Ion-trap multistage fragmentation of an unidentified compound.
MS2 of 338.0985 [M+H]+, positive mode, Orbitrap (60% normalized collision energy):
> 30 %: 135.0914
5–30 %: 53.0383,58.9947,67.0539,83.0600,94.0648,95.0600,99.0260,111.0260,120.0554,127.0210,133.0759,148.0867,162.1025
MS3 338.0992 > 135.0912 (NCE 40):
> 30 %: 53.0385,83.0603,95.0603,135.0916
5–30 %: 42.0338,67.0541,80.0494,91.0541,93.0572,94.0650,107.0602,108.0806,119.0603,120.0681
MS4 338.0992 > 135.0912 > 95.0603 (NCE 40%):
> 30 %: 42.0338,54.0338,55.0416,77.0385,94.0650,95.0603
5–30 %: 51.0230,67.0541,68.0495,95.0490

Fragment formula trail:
C15H20N3O2S2+ -(C7H9NO2S2)-> C8H11N2+ -(C3H4)-> C5H7N2+
Identify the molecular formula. C15H19N3O2S2. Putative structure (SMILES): Cc1cc(C)c(S(=O)(=O)N2CCC=C(c3cnn(C)c3)C2)s1.
